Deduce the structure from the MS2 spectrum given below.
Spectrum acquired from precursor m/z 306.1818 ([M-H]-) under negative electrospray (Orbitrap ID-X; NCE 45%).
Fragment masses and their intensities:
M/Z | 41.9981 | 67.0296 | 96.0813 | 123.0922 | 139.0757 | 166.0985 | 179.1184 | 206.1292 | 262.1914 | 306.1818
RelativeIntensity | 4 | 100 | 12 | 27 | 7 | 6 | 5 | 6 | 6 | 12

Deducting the [M-H]- adduct from the precursor gives 306.1818 + 1.0073 = 307.1891 Da.
Q: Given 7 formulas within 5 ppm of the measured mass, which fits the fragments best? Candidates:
C11H26ClN7O +1.1 ppm, 86%
C16H25N3O3 -1.7 ppm, 96%
C10H26N7O2P +1.7 ppm, 96%
C9H22FN9O2 +3.3 ppm, 93%
C9H25N9OS -3.9 ppm, 82%
Result: C16H25N3O3 (-1.7 ppm, RDBE 6). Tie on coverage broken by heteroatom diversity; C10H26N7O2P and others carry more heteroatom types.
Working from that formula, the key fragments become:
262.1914 C15H24N3O-, loss of carbon dioxide (CO2)
206.1292 C11H16N3O-, loss of C5H8O2
166.0985 C8H12N3O-, loss of C8H12O2
139.0757 C8H11O2-, loss of C8H13N3O
123.0922 C7H11N2-, loss of C9H13NO3
96.0813 C6H10N-, loss of C10H14N2O3
67.0296 C3H3N2-, loss of C13H21NO3
41.9981 CNO-, loss of C15H24N2O2; cyanate
Candidate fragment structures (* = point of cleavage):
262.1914 *C1(NC(=O)c2cnn(C(C)(C)C)c2)CCCCCC1
206.1292 *n1cc(C(=O)NC2(*)CCCCCC2)cn1
166.0985 *NC(=O)c1cnn(C(C)(C)C)c1
139.0757 *C1(C(=O)O)CCCCCC1
With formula C16H25N3O3, the structure that explains the spectrum is C(C)(C)(C)n1cc(C(=O)NC2(C(=O)O)CCCCCC2)cn1.
